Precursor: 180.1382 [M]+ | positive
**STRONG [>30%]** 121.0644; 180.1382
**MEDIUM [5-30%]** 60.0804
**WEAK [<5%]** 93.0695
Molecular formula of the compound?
C11H18NO+
Which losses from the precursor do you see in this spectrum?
C3H9N (trimethylamine) to 121.0644
What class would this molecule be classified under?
Benzene and substituted derivatives
Natural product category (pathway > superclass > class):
Alkaloids / Tyrosine alkaloids / Phenylethylamines
What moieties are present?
phenol, quaternary ammonium, benzene ring
Q: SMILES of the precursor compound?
C[N+](C)(C)CCc1ccc(O)cc1
What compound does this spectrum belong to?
Candicine
Taxa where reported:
Zanthoxylum rhoifolium, Zanthoxylum martinicense
Which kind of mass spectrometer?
Orbitrap ID-X
Energy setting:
20% (normalized)
